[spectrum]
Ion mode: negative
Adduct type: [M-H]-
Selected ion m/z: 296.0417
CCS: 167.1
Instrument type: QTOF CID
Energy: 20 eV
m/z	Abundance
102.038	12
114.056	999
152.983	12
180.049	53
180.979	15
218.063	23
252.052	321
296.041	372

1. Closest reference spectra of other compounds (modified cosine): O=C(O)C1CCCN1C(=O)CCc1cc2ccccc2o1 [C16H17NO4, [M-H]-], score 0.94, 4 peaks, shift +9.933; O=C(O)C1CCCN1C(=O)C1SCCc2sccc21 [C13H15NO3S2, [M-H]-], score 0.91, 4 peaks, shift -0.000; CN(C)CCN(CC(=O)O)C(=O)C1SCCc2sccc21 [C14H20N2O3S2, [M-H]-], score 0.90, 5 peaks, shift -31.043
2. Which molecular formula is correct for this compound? C13H15NO3S2
3. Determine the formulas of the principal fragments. 252.052 C12H14NOS2-; 180.049 C9H10NOS-; 114.056 C5H8NO2-
4. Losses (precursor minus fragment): CO2 (carbon dioxide) to 252.052
5. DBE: 7
6. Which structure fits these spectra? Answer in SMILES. N(CC(=O)O)(C(=O)C1SCCc2sccc21)C1CC1
